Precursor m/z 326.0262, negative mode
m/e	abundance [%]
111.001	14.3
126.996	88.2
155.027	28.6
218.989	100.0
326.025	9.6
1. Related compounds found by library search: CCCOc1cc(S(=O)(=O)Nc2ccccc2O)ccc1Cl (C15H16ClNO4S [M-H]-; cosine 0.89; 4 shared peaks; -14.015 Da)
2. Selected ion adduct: [M-H]-
3. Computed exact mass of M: 327.0332
4. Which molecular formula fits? C14H14ClNO4S
5. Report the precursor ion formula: C14H13ClNO4S-
6. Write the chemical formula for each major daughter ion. 218.989 C8H8ClO3S-, 155.027 C8H8ClO-, 126.996 C6H4ClO-, 111.001 C6H4Cl-
7. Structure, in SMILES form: CCOc1ccc(Cl)cc1S(=O)(=O)Nc1ccccc1O
8. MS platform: Bruker timsTOF Pro 2
9. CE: stepped 20/40/60 eV
10. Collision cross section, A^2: 166.3
